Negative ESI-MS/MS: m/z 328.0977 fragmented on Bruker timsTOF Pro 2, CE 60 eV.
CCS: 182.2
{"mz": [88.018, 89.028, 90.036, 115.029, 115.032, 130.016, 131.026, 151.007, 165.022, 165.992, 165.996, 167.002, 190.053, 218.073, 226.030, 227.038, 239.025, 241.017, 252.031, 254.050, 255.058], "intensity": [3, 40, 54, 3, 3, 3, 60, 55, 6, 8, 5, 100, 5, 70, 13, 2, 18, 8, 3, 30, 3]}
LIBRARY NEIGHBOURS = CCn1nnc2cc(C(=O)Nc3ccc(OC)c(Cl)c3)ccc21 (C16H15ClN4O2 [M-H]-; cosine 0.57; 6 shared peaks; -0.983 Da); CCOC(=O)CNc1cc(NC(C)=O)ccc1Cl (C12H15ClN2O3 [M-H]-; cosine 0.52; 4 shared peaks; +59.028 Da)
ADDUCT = [M-H]-
FORMULA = C16H16ClN5O
FRAGMENTS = 167.002 C7H4ClN2O-; 165.022 C8H6ClN2-; 151.007 C7H4ClN2-; 131.026 C7H3N2O-; 90.036 C6H4N-; 89.028 C6H3N-
GROUPS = amide, aniline nitrogen, benzene ring, aryl chloride
SMILES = c1(NCC)ccc(Cl)cc1NC(=O)c1ccc2c(c1)nnn2C
